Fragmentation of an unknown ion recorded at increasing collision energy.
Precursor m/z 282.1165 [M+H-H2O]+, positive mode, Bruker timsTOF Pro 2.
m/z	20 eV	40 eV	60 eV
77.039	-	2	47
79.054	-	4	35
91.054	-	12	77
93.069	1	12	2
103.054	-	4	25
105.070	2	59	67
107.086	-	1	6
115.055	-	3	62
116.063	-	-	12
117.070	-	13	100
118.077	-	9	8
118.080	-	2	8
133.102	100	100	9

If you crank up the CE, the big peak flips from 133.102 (C10H13+) to 117.070 (C9H9+).
Question: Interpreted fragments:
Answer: 133.102 C10H13+; 117.070 C9H9+; 116.063 C9H8+; 115.055 C9H7+; 77.039 C6H5+
Question: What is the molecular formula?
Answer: C14H21NO4S
Question: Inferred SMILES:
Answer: O=S(=O)(NCCCC(=O)O)c1c(C)c(C)cc(C)c1C
